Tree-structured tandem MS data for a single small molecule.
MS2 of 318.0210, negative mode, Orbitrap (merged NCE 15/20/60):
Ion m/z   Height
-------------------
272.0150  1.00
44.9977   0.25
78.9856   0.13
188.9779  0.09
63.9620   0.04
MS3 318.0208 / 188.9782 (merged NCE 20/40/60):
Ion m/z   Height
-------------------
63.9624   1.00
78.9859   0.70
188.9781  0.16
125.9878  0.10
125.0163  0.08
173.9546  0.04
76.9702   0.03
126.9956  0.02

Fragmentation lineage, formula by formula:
C12H13ClNO5S-, minus C5H7NO3 gives C7H6ClO2S-
Adduct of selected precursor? [M+HCOO]-. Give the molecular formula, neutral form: C11H12ClNO3S. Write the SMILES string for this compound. CS(=O)(=O)c1cc(C(=O)NC2CC2)ccc1Cl.
